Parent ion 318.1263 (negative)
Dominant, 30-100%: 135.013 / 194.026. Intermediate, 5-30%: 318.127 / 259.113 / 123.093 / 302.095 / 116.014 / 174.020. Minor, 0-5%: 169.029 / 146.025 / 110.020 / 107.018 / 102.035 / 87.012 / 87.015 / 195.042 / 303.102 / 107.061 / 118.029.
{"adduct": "[M-H]-", "candidate_formulas": "C16H18FN3O3 (+1.1 ppm), C13H22ClF4NO (+3.0 ppm), C8H22FN5O5S (+3.2 ppm), C9H21N9S2 (-8.0 ppm); 43 CHNOPSFCl formulas within 10 ppm", "formula": "C16H18FN3O3", "precursor_ion": "C16H17FN3O3-", "smiles": "COC(=O)c1ccc(NC(=O)c2cc(C(C)C)nn2C)cc1F", "name": "methyl 2-fluoro-4-[1-methyl-3-(propan-2-yl)-1H-pyrazole-5-amido]benzoate", "instrument": "Bruker timsTOF Pro 2", "collision_energy": "40 eV", "ccs": "182.5"}
